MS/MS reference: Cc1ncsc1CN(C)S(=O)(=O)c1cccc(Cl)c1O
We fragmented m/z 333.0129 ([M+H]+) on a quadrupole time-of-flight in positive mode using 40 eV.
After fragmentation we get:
Abundant: [143.0637 [C6H11N2S+] / 100.0217 [C4H6NS+]]
Less abundant: [113.0291 [C5H7NS+] / 112.0221 [C5H6NS+]]
Low abundance: [127.0314]
Ion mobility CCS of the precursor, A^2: 169.4
